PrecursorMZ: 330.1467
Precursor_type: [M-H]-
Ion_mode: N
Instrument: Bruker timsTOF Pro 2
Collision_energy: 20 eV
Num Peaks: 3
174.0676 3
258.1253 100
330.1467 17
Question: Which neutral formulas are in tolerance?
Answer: C17H21N3O4 (+2.3 ppm), C15H18FN7O (-5.2 ppm), C14H25N3O4S (-7.9 ppm), C15H20F3N3O2 (+9.7 ppm); 44 CHNOPSFCl formulas within 10 ppm
Question: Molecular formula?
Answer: C17H21N3O4
Question: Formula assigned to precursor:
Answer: C17H20N3O4-
Question: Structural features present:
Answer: carboxylic acid, amide, benzene ring, imidazole
Question: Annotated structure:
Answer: Cn1cnc2cc(C(=O)N(CCC(=O)O)CC3CCCO3)ccc21
